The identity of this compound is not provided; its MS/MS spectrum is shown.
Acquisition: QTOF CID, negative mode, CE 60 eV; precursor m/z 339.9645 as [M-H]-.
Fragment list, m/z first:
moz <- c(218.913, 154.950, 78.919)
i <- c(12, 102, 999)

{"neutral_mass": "340.9721", "diagnostic_ions": "78.919 = bromide", "formula": "C13H12BrNO3S", "smiles": "Cc1ccc(O)c(NS(=O)(=O)c2ccc(Br)cc2)c1"}
